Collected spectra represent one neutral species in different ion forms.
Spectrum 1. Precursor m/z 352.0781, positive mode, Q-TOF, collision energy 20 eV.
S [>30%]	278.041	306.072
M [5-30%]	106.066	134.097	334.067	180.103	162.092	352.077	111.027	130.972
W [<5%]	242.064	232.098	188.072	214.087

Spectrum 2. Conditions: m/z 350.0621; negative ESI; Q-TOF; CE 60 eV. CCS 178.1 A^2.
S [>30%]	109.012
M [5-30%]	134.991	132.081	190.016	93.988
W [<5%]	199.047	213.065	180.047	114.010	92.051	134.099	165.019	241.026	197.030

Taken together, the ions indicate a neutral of 351.0708 from 352.0781 as [M+H]+; 351.0694 from 350.0621 as [M-H]-.
- Deduce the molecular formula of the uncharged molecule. C17H18ClNO3S
- Assigned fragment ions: from the [M-H]- precursor, 199.047 C12H9NS-, 134.991 C7H3OS-, 132.081 C9H10N-, 109.012 C6H5S-, 93.988 C5H2S-
- Elucidated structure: CC(Cc1ccc(NC(=O)CCc2ccc(Cl)s2)cc1)C(=O)O
- Substance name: 3-{4-[3-(5-chlorothiophen-2-yl)propanamido]phenyl}-2-methylpropanoic acid
